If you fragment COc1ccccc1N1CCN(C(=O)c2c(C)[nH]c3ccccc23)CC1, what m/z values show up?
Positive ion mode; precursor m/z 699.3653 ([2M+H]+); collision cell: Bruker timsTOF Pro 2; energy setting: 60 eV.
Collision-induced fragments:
m/z | 112.1150 | 158.0608 | 159.0826 | 164.0965 | 193.1345
rel_int | 44 | 999 | 25 | 26 | 764
CCS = 276.6
